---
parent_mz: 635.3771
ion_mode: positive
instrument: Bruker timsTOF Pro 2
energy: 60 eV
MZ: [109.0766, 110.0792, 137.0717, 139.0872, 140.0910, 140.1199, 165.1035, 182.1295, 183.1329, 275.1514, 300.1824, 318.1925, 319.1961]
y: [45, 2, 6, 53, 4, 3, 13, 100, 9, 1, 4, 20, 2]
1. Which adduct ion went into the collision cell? [2M+H]+
2. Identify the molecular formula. C16H23N5O2
3. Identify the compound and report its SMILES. Cc1nnc(C2CCCN(C(=O)Cc3c(C)n[nH]c3C)C2C)o1
